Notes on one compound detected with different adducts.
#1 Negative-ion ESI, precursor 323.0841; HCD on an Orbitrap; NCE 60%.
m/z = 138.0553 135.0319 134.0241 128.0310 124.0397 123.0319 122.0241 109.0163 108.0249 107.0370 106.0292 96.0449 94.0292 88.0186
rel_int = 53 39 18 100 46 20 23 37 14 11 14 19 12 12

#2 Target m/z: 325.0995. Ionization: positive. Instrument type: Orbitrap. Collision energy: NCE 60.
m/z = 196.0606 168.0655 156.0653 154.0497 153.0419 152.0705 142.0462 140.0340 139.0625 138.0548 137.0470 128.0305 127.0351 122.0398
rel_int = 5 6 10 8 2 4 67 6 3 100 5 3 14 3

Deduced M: 324.0914 from 323.0841 as [M-H]-, 324.0922 from 325.0995 as [M+H]+.
Q: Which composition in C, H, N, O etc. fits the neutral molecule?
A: C15H14F2N2O4
Q: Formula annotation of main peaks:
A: from the [M-H]- precursor, 138.0553 C7H8NO2-; 135.0319 C7H5NO2-; 128.0310 C6H4F2N-; 124.0397 C6H6NO2-; 109.0163 C5H3NO2-
Q: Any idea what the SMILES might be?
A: COc1cn(CC(=O)Nc2ccc(F)cc2F)c(CO)cc1=O
